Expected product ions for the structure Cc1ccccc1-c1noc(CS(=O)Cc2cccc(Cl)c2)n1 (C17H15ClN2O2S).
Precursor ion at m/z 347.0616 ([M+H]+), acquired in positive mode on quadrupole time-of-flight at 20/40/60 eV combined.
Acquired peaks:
>30%: 125.0158 [C7H6Cl+]	149.0718. 5-30%: 89.0388 [C7H5+]	107.0496	347.0614 [C17H16ClN2O2S+]. <5%: 133.0765 [C8H9N2+]	98.9999	132.0449	132.0679 [C8H8N2+]	214.9937	131.0610 [C8H7N2+].
